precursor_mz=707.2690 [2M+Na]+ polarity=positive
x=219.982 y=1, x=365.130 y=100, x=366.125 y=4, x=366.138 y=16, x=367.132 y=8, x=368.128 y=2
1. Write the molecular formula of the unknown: C19H22N2O2S
2. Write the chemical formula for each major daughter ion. 365.130 C19H22N2NaO2S+
3. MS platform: Bruker timsTOF Pro 2
4. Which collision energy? 60 eV
5. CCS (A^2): 248.1
